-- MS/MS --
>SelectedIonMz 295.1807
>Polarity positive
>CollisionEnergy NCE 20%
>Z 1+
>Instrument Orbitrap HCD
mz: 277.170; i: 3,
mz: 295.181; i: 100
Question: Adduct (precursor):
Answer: [M+H]+
Question: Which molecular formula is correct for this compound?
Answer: C19H22N2O
Question: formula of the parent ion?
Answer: C19H23N2O+
Question: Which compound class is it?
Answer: Cinchona alkaloids
Question: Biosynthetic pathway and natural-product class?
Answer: Alkaloids; Tryptophan alkaloids
Question: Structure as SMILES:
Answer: C=CC1CN2CCC1CC2C(O)c1ccnc2ccccc12
Question: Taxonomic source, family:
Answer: Rubiaceae
